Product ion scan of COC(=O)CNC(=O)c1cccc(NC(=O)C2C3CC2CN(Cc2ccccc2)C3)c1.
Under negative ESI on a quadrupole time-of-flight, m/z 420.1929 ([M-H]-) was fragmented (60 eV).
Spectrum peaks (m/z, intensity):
strong (>30%): 175.0518 [C9H7N2O2-]
medium (5-30%): 92.0506 [C6H6N-] 131.0626 [C8H7N2-] 145.0430 [C8H5N2O-] 147.0553 174.0520 201.0282 207.0734 330.1617 [C21H20N3O-]
weak (<5%): 94.0288 [C5H4NO-] 148.0382 157.0425 [C9H5N2O-]
